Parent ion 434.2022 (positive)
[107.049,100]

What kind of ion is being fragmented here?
[M+NH4]+
Molecular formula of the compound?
C19H28O10
Total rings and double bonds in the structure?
6
Chemical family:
Organooxygen compounds / Carbohydrates and carbohydrate conjugates
Please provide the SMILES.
CCC(C)(O)C(O)C(=O)OCc1ccc(OC2OC(CO)C(O)C(O)C2O)cc1
Instrument:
Orbitrap ID-X
Energy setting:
15% (normalized)
